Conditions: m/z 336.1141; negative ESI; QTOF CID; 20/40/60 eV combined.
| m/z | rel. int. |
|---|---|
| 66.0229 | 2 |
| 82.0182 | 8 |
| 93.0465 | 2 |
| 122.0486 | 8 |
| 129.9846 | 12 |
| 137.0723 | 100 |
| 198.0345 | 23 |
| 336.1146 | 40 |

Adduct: [M-H]-
Neutral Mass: 337.1209
Candidate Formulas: C14H19N5O3S (+1.5 ppm), C12H21FN3O5P (+3.2 ppm), C9H23ClF2N5O2P (-9.5 ppm); 62 CHNOPSFCl formulas within 10 ppm
Formula: C14H19N5O3S
Fragments: 198.0345 C7H8N3O2S-, 137.0723 C7H9N2O-
Smiles: CN(C)c1ncccc1OC1CCN(S(=O)(=O)c2c[nH]cn2)C1
Name: 3-{[(3S)-1-(1H-imidazole-4-sulfonyl)pyrrolidin-3-yl]oxy}-N,N-dimethylpyridin-2-amine
